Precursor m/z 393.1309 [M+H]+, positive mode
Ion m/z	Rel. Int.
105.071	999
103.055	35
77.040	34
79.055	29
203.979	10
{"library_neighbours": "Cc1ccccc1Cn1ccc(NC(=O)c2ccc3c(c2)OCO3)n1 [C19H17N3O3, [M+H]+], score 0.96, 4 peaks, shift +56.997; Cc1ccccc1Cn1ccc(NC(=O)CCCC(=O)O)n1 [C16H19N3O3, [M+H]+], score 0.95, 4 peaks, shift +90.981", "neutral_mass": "392.1228", "candidate_formulas": "C19H24N2O3S2 (+2.0 ppm), C22H20F4S (+3.7 ppm), C17H13FN10O (-5.5 ppm), C15H28Cl2F2N2OS (-8.0 ppm); 160 CHNOPSFCl formulas within 10 ppm", "formula": "C19H24N2O3S2", "fragments": "105.071 C8H9+; 103.055 C8H7+; 77.040 C6H5+", "smiles": "S(=O)(=O)(c1ccsc1C(=O)N(C)Cc1ccccc1C)N1CCCCC1", "instrument": "Bruker timsTOF Pro 2", "collision_energy": "40 eV", "ccs": "186.4"}
